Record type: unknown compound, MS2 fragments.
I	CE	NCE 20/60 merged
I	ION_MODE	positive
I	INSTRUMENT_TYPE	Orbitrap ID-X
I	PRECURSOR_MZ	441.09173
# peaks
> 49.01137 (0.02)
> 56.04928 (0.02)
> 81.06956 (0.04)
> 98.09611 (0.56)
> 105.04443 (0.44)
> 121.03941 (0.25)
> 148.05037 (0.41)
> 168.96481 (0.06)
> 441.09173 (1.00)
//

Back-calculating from [M+H]+, 441.09173 - 1.0073 yields a neutral mass of 440.0845 Da.
Elemental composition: C21H21BrN4O2, -0.8 ppm, RDBE 13.
Explaining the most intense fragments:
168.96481 C7H6Br+, loss of C14H16N4O2
148.05037 C7H6N3O+, loss of C14H16BrNO
98.09611 C6H12N+, loss of C15H10BrN3O2
81.06956 C6H9+, loss of C15H13BrN4O2
Fragment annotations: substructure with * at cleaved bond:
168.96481 *Cc1ccccc1Br
148.05037 *c1nc(-c2ccncc2)no1
98.09611 *NC1(*)CCCCC1
81.06956 *C1(*)CCCCC1
The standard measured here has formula C21H21BrN4O2 and structure O=C(Cc1ccccc1Br)NC1(c2nc(-c3ccncc3)no2)CCCCC1.
